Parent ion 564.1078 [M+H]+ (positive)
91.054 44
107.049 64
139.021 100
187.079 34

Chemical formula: C25H20F7NO4S. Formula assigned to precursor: C25H21F7NO4S+. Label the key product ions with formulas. 139.021 C7H7OS+; 91.054 C7H7+. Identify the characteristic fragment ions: 91.054 = benzyl/tropylium. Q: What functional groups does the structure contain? amide; sulfone; alcohol; benzene ring; trifluoromethyl; aryl fluoride. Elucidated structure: O=S(=O)(CC)c1ccc(CC(=O)Nc2ccc(-c3ccc(C(O)(C(F)(F)F)C(F)(F)F)cc3F)cc2)cc1. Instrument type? Orbitrap ID-X. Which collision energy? 45% (normalized).
